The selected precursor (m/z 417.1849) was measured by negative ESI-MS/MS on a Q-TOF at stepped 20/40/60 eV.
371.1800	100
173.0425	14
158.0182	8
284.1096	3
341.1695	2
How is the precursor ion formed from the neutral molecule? [M+HCOO]-
What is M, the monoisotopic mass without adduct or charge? 372.1861
Formulas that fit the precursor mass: C16H29ClN6S (+1.1 ppm), C18H26F2N2O4 (+1.7 ppm), C14H25FN8OS (+2.9 ppm); 72 CHNOPSFCl formulas within 10 ppm
Which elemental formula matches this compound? C18H26F2N2O4
Neutral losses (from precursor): CH2O2 (formic acid from the adduct) to 371.1800
Molecular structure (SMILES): C(F)(F)Oc1ccc(C(=O)NCC(C(C)C)N2CCOCC2)cc1OC
